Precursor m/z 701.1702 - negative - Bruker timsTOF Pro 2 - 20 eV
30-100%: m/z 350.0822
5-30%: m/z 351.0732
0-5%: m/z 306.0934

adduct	[2M-H]-
formula	C15H17N3O5S
